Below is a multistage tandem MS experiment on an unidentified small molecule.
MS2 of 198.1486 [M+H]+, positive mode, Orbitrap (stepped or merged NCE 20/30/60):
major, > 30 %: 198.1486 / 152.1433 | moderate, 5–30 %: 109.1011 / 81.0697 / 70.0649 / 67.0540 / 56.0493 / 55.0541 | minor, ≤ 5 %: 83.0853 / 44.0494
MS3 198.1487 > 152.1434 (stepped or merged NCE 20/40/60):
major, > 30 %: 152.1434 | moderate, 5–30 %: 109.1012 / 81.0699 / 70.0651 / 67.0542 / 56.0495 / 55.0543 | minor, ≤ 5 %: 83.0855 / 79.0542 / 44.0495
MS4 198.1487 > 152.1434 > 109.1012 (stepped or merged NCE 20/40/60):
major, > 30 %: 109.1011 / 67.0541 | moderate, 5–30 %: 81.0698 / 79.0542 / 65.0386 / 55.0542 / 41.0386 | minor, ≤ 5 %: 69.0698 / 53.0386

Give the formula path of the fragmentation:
C11H20NO2+ -(CH2O2)-> C10H18N+ -(C2H5N)-> C8H13+
Formula: C11H19NO2
Name: trans-4-Cyclohexyl-L-proline
Smiles: O=C(O)C1CC(C2CCCCC2)CN1
